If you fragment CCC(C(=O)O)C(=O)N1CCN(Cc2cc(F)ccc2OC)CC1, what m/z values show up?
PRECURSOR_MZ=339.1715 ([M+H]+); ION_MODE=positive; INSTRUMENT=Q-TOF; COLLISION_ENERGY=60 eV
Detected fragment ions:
83.0291 19
89.0389 2
91.0545 2
109.0452 100
111.0609 5
139.0557 9
